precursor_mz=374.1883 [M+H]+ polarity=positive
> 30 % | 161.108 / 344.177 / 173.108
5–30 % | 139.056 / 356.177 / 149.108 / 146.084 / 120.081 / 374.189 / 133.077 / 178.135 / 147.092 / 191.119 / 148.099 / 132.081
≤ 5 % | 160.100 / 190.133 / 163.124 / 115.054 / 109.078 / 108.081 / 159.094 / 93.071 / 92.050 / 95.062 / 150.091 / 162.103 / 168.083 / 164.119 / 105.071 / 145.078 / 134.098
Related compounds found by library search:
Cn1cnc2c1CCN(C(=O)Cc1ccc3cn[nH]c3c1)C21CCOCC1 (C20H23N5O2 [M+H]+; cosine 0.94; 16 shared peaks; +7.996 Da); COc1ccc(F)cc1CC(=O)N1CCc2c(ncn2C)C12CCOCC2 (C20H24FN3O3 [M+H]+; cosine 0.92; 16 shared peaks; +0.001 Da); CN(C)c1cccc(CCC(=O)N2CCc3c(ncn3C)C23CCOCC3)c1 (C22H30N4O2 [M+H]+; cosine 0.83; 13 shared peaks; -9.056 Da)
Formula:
C20H24FN3O3
Fragment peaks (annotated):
356.177 C20H23FN3O2+; 344.177 C19H23FN3O2+; 149.108 C9H13N2+; 146.084 C9H10N2+; 139.056 C8H8FO+
Losses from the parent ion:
H2O (water) to 356.177, CH2O (formaldehyde) to 344.177
Unsaturation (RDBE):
10
Propose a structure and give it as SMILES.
COc1ccc(CC(=O)N2CCc3c(ncn3C)C23CCOCC3)c(F)c1
Instrument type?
Bruker timsTOF Pro 2
CE:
40 eV
CCS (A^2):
279.7
